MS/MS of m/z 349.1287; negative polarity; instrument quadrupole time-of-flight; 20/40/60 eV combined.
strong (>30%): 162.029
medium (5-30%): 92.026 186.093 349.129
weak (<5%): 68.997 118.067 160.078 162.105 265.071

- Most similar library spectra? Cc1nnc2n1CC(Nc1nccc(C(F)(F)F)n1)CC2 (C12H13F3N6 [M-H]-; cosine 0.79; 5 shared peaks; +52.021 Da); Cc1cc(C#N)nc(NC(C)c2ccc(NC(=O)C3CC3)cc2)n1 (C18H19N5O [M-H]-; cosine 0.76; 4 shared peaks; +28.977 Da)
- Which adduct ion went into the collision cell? [M-H]-
- Neutral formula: C17H17F3N4O
- Can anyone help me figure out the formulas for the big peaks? 186.093 C12H12NO-, 162.029 C5H3F3N3-
- Precursor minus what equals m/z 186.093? C5H4F3N3
- Top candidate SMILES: FC(F)(F)c1ccnc(NC(C)c2ccc(NC(=O)C3CC3)cc2)n1
- Identify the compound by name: N-[4-(1-{[4-(trifluoromethyl)pyrimidin-2-yl]amino}ethyl)phenyl]cyclopropanecarboxamide
